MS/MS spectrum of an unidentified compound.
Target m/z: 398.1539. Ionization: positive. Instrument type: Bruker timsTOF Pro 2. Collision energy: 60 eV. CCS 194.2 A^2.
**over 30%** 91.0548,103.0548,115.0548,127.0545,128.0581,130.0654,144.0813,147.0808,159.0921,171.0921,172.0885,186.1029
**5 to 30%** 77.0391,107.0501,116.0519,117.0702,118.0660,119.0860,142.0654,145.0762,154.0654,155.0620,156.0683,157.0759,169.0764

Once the [M+H]+ adduct is accounted for, M = 398.1539 - 1.0073 = 397.1466 Da.
For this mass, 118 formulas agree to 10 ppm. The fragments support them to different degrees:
C18H24FN3O4S -1.3 ppm, 98%
C21H23N3O3S +1.5 ppm, 98%
C16H18F3N7O2 -2.0 ppm, 98%
C21H23N3O3S and C16H18F3N7O2 tie on the fragments. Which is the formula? C21H23N3O3S (+1.5 ppm, RDBE 12).
Can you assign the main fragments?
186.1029 C11H12N3+, loss of C10H12O3S
172.0885 C10H10N3+, loss of C11H14O3S
171.0921 C11H11N2+, loss of C10H13NO3S
159.0921 C10H11N2+, loss of C11H13NO3S
147.0808 C10H11O+, loss of C11H13N3O2S
127.0545 C10H7+, loss of C11H17N3O3S
115.0548 C9H7+, loss of C12H17N3O3S
103.0548 C8H7+, loss of C13H17N3O3S
91.0548 C7H7+, loss of C14H17N3O3S; benzyl/tropylium
The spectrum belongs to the C21H23N3O3S compound Cn1cc(CNS(=O)(=O)CCc2ccc3c(c2)CCO3)c(-c2ccccc2)n1.
